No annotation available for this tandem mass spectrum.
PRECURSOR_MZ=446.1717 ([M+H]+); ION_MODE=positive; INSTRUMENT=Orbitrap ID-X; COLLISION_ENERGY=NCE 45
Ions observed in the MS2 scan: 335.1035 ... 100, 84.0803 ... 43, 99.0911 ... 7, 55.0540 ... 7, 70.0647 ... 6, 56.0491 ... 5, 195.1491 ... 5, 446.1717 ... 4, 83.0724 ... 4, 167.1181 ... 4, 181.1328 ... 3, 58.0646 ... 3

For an [M+H]+ ion, the uncharged species has mass 446.1717 - 1.0073 = 445.1644 Da.
Within 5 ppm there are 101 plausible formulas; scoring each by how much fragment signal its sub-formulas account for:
C18H23N9O3S -0.1 ppm, 100%
C20H26F3N3O3S -0.6 ppm, 100%
C25H23N3O5 +1.5 ppm, 100%
C26H19N7O -1.5 ppm, 100%
While C20H26F3N3O3S and C25H23N3O5 explain an equal share of the peaks, the assignment goes to C20H26F3N3O3S (-0.6 ppm, RDBE 8).
How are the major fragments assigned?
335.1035 C14H18F3N2O2S+, loss of C6H9NO
195.1491 C11H19N2O+, loss of C9H8F3NO2S
167.1181 C9H15N2O+, loss of C11H12F3NO2S
99.0911 C5H11N2+, loss of C15H16F3NO3S
84.0803 C5H10N+, loss of C15H17F3N2O3S
83.0724 C5H9N+, loss of C15H18F3N2O3S
70.0647 C4H8N+, loss of C16H19F3N2O3S; pyrrolinium (proline/pyrrolidine immonium)
56.0491 C3H6N+, loss of C17H21F3N2O3S
55.0540 C4H7+, loss of C16H20F3N3O3S
Explained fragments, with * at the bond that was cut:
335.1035 *CC(*)N1CCCN(S(=O)(=O)c2ccccc2C(F)(F)F)CC1
99.0911 *N1CCCN(*)CC1
84.0803 *CN(*)CC1CC1
83.0724 *CN(*)CC1CC1
Conclusion: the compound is O=C1C(N2CCCN(S(=O)(=O)c3ccccc3C(F)(F)F)CC2)CCN1CC1CC1, formula C20H26F3N3O3S.
